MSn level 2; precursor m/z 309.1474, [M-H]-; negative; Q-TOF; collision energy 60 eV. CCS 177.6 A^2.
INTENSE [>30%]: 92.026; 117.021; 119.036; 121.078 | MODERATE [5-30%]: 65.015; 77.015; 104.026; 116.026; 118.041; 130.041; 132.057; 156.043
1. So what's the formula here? C16H18N6O
2. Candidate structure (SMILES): N#Cc1cnc(NC2CCOC2c2cnn(CC3CC3)c2)cn1
